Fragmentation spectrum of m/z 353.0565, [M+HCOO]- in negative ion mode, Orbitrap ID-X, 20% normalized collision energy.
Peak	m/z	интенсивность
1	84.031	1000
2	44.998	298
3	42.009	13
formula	C12H10ClFN6O
fragments	84.031 CH2N5-
smiles	Nc1nnnn1NCc1ccc(-c2ccc(F)c(Cl)c2)o1
